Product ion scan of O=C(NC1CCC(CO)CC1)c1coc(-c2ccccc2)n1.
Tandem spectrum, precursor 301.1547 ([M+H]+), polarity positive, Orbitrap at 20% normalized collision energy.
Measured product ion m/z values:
- Intense (over 30%): 189.0658
- Moderate (5 to 30%): 95.0854; 190.0498; 301.1547
